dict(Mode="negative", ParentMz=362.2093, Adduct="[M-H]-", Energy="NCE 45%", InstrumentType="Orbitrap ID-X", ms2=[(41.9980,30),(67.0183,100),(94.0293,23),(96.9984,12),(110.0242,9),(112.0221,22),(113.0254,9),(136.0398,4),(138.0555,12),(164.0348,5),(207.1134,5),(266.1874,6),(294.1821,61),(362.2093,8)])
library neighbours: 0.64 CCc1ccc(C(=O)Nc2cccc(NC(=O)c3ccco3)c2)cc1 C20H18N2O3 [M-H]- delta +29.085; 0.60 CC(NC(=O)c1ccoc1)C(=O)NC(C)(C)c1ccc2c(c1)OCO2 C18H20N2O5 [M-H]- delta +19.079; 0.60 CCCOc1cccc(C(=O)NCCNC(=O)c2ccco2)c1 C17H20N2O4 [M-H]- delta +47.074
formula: C19H29N3O4
fragments: 294.1821 C15H24N3O3-; 67.0183 C4H3O-; 41.9980 CNO-
diagnostic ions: 41.9980 = cyanate
smiles: CC(NC(=O)c1ccoc1)C(=O)NCC1(N2CCOCC2)CCCCC1
